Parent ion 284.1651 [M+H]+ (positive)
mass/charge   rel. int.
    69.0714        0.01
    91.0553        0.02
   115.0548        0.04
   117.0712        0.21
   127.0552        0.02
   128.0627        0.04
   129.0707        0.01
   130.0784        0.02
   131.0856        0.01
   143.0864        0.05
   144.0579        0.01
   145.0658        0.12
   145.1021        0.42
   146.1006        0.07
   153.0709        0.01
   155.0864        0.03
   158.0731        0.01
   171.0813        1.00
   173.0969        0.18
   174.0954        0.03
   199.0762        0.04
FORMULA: C18H21NO2
RDBE: 9
SMILES: O=C(Cc1coc2cc3c(cc12)CCC3)NC1CCCC1
INSTRUMENT: Bruker timsTOF Pro 2
COLLISION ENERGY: 40 eV
CCS: 172.8
